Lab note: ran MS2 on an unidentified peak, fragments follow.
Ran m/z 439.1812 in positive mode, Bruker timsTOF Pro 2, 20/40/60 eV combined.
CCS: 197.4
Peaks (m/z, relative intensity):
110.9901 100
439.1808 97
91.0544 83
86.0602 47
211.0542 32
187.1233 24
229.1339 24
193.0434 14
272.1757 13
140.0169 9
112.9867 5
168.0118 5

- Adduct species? [M+H]+
- Determine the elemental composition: C23H26N4O3S
- Which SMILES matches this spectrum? Cc1nn(Cc2ccccc2)c(C)c1C1COCCN1C(=O)CNC(=O)c1cccs1
